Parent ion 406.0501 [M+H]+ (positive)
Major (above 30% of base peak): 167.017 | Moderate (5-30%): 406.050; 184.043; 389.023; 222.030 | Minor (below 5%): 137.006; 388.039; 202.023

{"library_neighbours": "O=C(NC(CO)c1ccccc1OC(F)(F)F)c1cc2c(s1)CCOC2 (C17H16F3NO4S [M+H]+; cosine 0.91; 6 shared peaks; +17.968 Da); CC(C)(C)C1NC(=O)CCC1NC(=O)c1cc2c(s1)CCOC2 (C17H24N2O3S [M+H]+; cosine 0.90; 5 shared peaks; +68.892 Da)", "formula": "C17H15ClF3NO3S", "smiles": "FC(F)(F)c1cc(Cl)ccc1C(CO)NC(=O)c1cc2c(s1)CCOC2", "instrument": "Bruker timsTOF Pro 2", "collision_energy": "20 eV", "ccs": "190.8"}
